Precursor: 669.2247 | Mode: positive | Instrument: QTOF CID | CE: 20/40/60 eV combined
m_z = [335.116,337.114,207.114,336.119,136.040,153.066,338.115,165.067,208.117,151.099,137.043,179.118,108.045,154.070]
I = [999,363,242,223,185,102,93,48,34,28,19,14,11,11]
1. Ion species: [2M+H]+
2. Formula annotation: C17H19ClN2O3
3. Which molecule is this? N-[2-(2-chlorophenoxy)butyl]-1-methyl-2-oxo-1,2-dihydropyridine-4-carboxamide
4. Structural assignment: CCC(CNC(=O)c1ccn(C)c(=O)c1)Oc1ccccc1Cl
